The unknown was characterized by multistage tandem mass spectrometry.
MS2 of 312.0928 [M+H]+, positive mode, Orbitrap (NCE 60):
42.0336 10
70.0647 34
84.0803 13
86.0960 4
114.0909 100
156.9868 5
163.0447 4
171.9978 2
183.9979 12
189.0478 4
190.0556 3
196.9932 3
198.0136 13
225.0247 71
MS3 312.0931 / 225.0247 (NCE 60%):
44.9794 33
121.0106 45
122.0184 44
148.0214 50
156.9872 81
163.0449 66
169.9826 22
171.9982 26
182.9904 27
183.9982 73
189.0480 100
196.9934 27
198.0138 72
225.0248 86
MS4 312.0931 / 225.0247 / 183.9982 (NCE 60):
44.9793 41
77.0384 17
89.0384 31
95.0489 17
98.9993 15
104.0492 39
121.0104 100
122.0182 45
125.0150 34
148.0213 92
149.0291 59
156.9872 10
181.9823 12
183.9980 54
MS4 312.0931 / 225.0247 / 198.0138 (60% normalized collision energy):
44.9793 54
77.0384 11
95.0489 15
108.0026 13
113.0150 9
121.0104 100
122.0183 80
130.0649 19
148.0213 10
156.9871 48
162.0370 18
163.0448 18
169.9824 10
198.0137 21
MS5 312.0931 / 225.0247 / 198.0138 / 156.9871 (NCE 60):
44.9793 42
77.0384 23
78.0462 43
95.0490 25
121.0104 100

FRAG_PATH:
C14H19ClN3OS+, minus C4H9NO gives C10H10ClN2S+, minus C2H3N gives C8H7ClNS+
C14H19ClN3OS+, minus C4H9NO gives C10H10ClN2S+, minus CHN gives C9H9ClNS+, minus C2H3N gives C7H6ClS+
{"formula": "C14H18ClN3OS", "smiles": "Cc1cc(Cl)cc2sc(NCCN3CCOCC3)nc12"}
